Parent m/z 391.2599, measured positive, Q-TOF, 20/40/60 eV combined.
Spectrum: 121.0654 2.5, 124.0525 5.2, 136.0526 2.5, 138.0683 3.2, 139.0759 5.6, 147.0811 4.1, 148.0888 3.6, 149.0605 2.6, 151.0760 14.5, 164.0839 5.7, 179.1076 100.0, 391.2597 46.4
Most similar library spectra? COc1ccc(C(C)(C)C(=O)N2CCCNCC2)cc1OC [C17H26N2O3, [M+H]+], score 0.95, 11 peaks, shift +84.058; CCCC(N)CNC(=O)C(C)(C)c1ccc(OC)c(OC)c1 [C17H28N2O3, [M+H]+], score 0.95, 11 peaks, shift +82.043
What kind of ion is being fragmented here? [M+H]+
Which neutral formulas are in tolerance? C22H34N2O4 (+2.0 ppm), C25H33F3 (-2.1 ppm), C27H34O2 (-8.3 ppm), C18H30N8O2 (+8.8 ppm), C25H36ClF (+9.4 ppm); 33 CHNOPSFCl formulas within 10 ppm
Which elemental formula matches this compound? C22H34N2O4
Product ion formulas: 179.1076 C11H15O2+; 164.0839 C10H12O2+; 139.0759 C8H11O2+
Neutral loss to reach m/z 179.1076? C11H20N2O2
Which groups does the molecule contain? amide; methoxy; tertiary amine; benzene ring; piperazine
Elucidated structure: COc1ccc(C(C)(C)C(=O)N2CCN(CC3CCOCC3)CC2)cc1OC
